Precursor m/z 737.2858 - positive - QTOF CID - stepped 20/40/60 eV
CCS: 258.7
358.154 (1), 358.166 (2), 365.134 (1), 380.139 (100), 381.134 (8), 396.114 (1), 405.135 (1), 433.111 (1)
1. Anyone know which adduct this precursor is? [2M+Na]+
2. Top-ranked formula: C19H20FN3O3
3. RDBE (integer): 11
